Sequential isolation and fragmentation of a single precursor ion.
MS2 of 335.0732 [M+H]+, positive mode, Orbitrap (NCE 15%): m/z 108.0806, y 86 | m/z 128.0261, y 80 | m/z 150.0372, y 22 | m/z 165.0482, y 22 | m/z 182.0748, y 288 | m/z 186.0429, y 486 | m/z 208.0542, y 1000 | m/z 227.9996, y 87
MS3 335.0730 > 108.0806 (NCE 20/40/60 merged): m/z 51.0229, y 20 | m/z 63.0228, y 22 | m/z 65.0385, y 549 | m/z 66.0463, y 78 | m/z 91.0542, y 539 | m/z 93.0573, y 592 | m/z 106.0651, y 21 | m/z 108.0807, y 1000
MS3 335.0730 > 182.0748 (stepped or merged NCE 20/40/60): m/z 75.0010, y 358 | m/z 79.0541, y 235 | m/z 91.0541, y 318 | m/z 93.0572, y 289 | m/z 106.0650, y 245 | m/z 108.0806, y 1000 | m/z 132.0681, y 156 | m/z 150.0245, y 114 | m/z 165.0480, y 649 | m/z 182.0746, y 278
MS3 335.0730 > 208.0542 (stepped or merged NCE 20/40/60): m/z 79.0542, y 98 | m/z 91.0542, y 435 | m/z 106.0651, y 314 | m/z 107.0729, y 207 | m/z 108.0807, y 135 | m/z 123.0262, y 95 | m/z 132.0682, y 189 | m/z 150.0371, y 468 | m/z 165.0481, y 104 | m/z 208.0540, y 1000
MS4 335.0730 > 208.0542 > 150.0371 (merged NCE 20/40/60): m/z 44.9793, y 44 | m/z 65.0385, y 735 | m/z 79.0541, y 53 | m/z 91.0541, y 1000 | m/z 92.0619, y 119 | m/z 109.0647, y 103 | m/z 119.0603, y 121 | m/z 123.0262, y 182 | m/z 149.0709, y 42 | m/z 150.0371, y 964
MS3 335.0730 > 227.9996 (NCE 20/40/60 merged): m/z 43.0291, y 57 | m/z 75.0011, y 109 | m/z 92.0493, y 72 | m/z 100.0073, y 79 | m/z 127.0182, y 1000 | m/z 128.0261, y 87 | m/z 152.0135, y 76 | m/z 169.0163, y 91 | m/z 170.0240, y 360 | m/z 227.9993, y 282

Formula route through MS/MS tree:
C15H16ClN4OS+ -(C8H6ClN3OS)-> C7H10N+
C15H16ClN4OS+ -(C7H4ClNO)-> C8H12N3S+
C15H16ClN4OS+ -(C6H6ClN)-> C9H10N3OS+ -(CH2N2O)-> C8H8NS+
C15H16ClN4OS+ -(C7H9N)-> C8H7ClN3OS+
Empirical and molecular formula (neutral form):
C15H15ClN4OS
Enter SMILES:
Cc1ccc(NC(=S)NNC(=O)Nc2ccc(Cl)cc2)cc1
